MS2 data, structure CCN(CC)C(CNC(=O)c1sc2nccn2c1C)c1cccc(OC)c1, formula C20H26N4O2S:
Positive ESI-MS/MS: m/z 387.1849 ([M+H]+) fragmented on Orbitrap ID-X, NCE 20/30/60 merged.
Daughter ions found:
165.0117 100 C7H5N2OS+
314.0956 76 C16H16N3O2S+
137.0167 18 C6H5N2S+
139.0324 11 C6H7N2S+
93.0445 8
176.0706 8 C10H10NO2+
150.0913 5 C9H12NO+
135.0440 4
74.0963 4 C4H12N+
67.0176 2
